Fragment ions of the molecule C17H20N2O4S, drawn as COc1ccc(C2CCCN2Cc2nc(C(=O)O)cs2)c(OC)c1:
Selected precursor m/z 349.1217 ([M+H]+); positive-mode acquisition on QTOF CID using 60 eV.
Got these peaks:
91.055 (346, C7H7+), 111.986 (242, C4H2NOS+), 121.065 (999, C8H9O+), 141.996 (188, C5H4NO2S+), 145.065 (189, C10H9O+), 151.076 (368, C9H11O2+), 161.060 (394, C10H9O2+), 176.084 (180, C11H12O2+)
Collision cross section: 178.2
